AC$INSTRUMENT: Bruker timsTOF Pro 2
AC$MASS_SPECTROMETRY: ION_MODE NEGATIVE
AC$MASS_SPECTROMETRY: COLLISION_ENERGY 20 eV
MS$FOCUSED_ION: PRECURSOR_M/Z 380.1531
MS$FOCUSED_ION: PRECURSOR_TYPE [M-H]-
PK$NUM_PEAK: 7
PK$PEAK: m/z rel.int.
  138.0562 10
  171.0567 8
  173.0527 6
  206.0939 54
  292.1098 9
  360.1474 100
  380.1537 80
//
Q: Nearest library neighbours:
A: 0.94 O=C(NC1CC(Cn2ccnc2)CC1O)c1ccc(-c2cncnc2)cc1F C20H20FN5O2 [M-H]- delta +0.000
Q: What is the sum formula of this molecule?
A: C20H20FN5O2
Q: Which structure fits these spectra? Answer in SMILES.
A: O=C(NC1CC(Cn2cccn2)CC1O)c1ccc(-c2cncnc2)cc1F
